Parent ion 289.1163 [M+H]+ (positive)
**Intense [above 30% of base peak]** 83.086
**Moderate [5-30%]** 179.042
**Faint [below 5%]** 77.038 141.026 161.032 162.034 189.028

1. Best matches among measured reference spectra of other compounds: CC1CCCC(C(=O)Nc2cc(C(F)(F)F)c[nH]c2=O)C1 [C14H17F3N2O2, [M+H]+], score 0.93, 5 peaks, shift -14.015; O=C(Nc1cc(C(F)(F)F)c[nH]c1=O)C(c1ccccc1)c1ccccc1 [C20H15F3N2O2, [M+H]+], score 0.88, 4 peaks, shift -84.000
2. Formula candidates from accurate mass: C9H21ClN2O6 (+0.7 ppm), C13H15F3N2O2 (+1.6 ppm), C19H13FN2 (+9.5 ppm); 32 CHNOPSFCl formulas within 10 ppm
3. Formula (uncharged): C13H15F3N2O2
4. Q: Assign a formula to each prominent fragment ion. 179.042 C6H6F3N2O+; 141.026 C6H3F2N2+; 83.086 C6H11+
5. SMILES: O=C(Nc1cc(C(F)(F)F)c[nH]c1=O)C1CCCCC1
6. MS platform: Bruker timsTOF Pro 2
7. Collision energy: 40 eV
8. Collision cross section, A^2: 164.8
